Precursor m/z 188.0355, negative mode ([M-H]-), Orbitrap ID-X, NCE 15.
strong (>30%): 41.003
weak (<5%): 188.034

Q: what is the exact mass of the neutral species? 189.0426. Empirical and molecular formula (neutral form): C10H7NO3. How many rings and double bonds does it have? 8. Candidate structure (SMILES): O=C(O)c1cc(-c2ccccc2)no1.
